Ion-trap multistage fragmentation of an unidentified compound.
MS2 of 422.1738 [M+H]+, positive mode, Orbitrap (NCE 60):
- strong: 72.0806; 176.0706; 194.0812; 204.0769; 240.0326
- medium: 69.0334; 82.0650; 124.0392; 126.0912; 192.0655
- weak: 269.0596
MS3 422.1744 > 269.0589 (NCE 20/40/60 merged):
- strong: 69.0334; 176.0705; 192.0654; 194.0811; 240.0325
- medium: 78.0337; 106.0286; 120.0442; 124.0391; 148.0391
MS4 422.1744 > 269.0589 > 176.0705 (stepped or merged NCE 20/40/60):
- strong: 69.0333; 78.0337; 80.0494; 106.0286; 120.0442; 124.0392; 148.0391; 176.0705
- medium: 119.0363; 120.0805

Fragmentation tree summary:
C20H28N3O5S+ -(C9H15NO)-> C11H13N2O4S+ -(CH3NO2S)-> C10H10NO2+
formula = C20H27N3O5S
smiles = CCC1Oc2ccc(S(=O)(=O)N3CCC(C(=O)N4CCCC4)CC3)cc2NC1=O
name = 2-ETHYL-6-{[4-(PYRROLIDINE-1-CARBONYL)PIPERIDIN-1-YL]SULFONYL}-3,4-DIHYDRO-2H-1,4-BENZOXAZIN-3-ONE
